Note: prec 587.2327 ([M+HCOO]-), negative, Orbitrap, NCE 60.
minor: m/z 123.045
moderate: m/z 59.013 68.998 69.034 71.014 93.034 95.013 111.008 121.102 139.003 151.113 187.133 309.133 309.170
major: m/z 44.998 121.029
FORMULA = C26H38O12
PRECURSOR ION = C27H39O14-
FRAGMENTS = 309.133 C16H21O6-; 121.029 C7H5O2-; 44.998 CHO2-
DIAGNOSTIC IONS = 59.013 = acetate or sugar cross-ring ion
RDBE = 8
NP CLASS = Terpenoids; Monoterpenoids
SMILES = CC=C1C(OC2OC(CO)C(O)C(O)C2O)OC=C2C(=O)OC3CC(C(C)CO)C(COC(=O)CC21)C3C
NAME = Jasminin
